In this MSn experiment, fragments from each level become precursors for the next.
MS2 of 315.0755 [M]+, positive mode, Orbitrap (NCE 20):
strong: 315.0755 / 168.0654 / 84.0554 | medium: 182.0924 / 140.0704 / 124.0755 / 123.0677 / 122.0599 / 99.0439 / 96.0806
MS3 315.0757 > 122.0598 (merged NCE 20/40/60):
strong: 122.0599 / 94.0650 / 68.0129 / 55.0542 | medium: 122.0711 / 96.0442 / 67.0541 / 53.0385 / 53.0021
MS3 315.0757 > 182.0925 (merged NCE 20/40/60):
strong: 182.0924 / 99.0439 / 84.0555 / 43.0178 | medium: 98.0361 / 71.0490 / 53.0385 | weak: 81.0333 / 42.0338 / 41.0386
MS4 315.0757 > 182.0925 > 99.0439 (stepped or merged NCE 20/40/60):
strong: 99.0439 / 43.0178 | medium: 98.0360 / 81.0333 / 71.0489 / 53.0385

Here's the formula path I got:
C11H15N4O5S+ -(C4H7N3O4S)-> C7H8NO+
C11H15N4O5S+ -(C3H3NO3S)-> C8H12N3O2+ -(C3H5N3)-> C5H7O2+
Q: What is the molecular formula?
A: C11H15N4O5S+
Q: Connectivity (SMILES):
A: C[n+]1ccn(CC2(C)C(C(=O)O)N3C(=O)CC3S2(=O)=O)n1
